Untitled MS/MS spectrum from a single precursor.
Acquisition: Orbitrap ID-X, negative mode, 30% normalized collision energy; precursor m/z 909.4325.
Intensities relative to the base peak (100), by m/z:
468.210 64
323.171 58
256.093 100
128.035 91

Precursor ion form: [M-H]-
Q: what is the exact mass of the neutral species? 910.4396
Give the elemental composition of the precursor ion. C39H61N10O15-
Which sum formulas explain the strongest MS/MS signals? 468.210 C20H30N5O8-, 256.093 C10H14N3O5-, 128.035 C5H6NO3-
Q: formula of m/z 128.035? C5H6NO3-
The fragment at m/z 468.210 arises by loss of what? C19H31N5O7
Candidate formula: C39H62N10O15
Anyone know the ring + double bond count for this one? 14
Predicted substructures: carboxylic acid, amide, alcohol, primary amine, pyrrolidine
Identify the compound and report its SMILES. C(=O)(O)CCC(NC(=O)C1CCCN1C(=O)C1CCCN1C(=O)C(CO)NC(=O)C(CO)NC(=O)C1CCCN1C(=O)C(CCCCN)NC(C)=O)C(=O)NC(CCC(N)=O)C(=O)O
